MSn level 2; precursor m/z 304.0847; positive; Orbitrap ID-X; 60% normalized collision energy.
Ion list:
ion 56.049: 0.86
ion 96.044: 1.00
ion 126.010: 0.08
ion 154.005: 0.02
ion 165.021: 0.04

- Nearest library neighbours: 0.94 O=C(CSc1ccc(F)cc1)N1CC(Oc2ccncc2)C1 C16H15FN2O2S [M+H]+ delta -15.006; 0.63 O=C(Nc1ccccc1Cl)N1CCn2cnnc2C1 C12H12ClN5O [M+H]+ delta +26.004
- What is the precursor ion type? [M+H]+
- Elemental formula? C15H14ClN3O2
- Assigned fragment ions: 165.021 C8H6ClN2+, 126.010 C6H5ClN+, 96.044 C5H6NO+, 56.049 C3H6N+
- Rings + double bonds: 10
- Contained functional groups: urea; benzene ring; pyridine; aryl chloride
- What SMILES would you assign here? O=C(Nc1ccccc1Cl)N1CC(Oc2ccncc2)C1
